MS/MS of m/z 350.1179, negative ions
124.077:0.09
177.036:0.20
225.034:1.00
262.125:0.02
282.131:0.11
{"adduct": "[M-H]-", "formula": "C16H21N3O4S", "rdbe": "8", "smiles": "CCC1=C(C)CN(C(=O)NCCc2ccc(S(N)(=O)=O)cc2)C1=O", "instrument": "Orbitrap ID-X", "collision_energy": "30% (normalized)"}
